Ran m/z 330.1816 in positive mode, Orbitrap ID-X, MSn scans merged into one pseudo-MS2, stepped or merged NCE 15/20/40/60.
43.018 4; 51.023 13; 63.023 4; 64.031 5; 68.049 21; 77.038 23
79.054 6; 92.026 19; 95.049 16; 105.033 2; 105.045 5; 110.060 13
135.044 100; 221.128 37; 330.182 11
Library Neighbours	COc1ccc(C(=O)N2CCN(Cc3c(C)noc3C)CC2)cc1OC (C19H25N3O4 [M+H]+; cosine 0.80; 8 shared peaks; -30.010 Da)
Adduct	[M+H]+
Neutral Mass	329.1739
Formula	C18H23N3O3
Fragments	221.128 C12H17N2O2+, 135.044 C8H7O2+, 77.038 C6H5+
Rdbe	9
Smiles	COc1ccccc1C(=O)N1CCN(Cc2c(C)noc2C)CC1
